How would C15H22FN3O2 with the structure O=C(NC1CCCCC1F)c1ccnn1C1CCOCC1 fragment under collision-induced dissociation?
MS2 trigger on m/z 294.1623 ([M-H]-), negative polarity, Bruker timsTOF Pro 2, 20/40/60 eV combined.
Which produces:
67.0313;362
124.0772;34
151.0874;121
190.0989;121
274.1567;999
294.1620;241
